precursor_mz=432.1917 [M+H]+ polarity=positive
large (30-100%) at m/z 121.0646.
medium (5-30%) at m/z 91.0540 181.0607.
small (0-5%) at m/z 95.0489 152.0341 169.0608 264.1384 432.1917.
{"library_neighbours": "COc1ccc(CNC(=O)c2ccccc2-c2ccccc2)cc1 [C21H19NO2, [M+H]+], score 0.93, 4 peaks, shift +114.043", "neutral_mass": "431.1845", "formula": "C25H25N3O4", "diagnostic_ions": "91.0540 = benzyl/tropylium", "rdbe": "15", "groups": "amide; methoxy; benzene ring; pyridine; indole", "smiles": "COc1cccc(COc2cn(C)c(C(=O)NCCc3c[nH]c4ccccc34)cc2=O)c1", "instrument": "Orbitrap ID-X", "collision_energy": "NCE 45"}
